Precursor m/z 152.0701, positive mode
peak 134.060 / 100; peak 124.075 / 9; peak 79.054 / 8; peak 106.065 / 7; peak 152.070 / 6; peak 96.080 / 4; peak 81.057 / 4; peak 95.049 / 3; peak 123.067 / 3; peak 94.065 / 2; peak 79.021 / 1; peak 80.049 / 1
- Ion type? [M+H-H2O]+
- exact_mass_neutral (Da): 169.0739
- Formulas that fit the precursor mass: C6H13F2NS (-1.7 ppm), C8H11NO3 (-3.0 ppm)
- Formula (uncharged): C8H11NO3
- What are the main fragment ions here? 134.060 C8H8NO+, 124.075 C7H10NO+, 106.065 C7H8N+, 96.080 C6H10N+, 81.057 C5H7N+
- Chemical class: Pyridines and derivatives / Pyridoxines
- Structural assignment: Cc1ncc(CO)c(CO)c1O
- Compound: pyridoxine
- Occurs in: Homo sapiens, Escherichia coli
- Instrument: Orbitrap ID-X
- Which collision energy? NCE 30
